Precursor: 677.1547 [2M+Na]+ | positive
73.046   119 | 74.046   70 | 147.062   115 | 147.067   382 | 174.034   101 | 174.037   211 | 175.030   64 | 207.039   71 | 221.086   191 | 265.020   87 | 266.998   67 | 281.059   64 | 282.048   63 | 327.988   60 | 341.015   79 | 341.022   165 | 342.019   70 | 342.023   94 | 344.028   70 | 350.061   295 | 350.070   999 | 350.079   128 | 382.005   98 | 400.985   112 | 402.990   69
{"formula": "C17H11F2N3O2", "smiles": "NC(=O)c1cc(NC(=O)c2cc(F)cc3cccnc23)ccc1F", "instrument": "Bruker timsTOF Pro 2", "collision_energy": "60 eV", "ccs": "239.7"}
